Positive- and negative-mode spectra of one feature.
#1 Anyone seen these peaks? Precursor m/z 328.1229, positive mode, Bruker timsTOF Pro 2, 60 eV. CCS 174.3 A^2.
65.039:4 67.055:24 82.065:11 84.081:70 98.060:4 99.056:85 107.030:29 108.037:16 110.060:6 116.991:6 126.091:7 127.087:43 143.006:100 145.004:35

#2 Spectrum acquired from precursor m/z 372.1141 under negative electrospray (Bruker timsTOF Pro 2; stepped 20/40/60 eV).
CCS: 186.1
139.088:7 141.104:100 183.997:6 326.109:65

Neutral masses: 327.1156 from 328.1229 as [M+H]+; 327.1159 from 372.1141 as [M+HCOO]-.
{"formula": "C15H19ClFN3O2", "fragments": "from the [M+HCOO]- precursor, 326.109 C15H18ClFN3O2-, 183.997 C8H4ClFNO-, 141.104 C7H13N2O-, 139.088 C7H11N2O-", "smiles": "CC(=O)NC1CCN(C(=O)NCc2ccc(F)c(Cl)c2)CC1"}
